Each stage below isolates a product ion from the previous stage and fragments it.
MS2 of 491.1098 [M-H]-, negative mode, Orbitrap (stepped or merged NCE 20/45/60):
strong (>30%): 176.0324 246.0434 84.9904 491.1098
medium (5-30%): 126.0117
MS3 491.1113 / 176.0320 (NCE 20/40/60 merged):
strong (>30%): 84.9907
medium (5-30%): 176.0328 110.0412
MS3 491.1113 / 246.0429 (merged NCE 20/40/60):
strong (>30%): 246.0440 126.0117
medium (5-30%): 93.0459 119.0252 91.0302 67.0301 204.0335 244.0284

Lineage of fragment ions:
C23H19ClF3N4O3-, minus C13H15ClFN3O3 gives C10H4F2N-
C23H19ClF3N4O3-, minus C11H10F3NO2 gives C12H9ClN3O-
FORMULA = C23H20ClF3N4O3
SMILES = O=C(Nc1ccc(OC(F)(F)F)cc1)C1CCCN(c2ccc(=O)n(-c3cccc(Cl)c3)n2)C1
